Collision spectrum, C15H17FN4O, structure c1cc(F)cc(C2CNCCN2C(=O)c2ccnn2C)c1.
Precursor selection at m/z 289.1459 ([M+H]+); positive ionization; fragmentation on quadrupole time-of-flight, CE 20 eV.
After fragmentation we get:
289.1462 13
272.1197 15
152.0824 100
109.0399 9
